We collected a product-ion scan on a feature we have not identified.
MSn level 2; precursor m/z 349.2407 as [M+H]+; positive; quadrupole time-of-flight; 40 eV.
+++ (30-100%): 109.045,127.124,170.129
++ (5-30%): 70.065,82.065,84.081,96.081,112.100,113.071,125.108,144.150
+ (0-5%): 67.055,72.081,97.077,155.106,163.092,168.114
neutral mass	348.2325
precursor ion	C19H30FN4O+
fragments	170.129 C8H16N3O+; 127.124 C7H15N2+; 109.045 C7H6F+
diagnostic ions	109.045 = fluorobenzyl
formula	C19H29FN4O
rdbe	7
groups	tertiary amine, urea, benzene ring, piperazine, aryl fluoride
smiles	CN1CCN(C)C(CNC(=O)NC(c2ccc(F)cc2)C2CCC2)C1
name	1-[cyclobutyl(4-fluorophenyl)methyl]-3-[(1,4-dimethylpiperazin-2-yl)methyl]urea
